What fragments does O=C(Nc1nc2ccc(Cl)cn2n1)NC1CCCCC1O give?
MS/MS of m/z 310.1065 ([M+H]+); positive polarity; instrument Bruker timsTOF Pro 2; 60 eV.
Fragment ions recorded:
81.0700/48.8 "C6H9+"; 92.0369/35.8 "C5H4N2+"; 127.0060/40.3; 134.0588/57.7; 169.0276/88.3 "C6H6ClN4+"; 195.0073/100.0 "C7H4ClN4O+"
CCS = 170.4
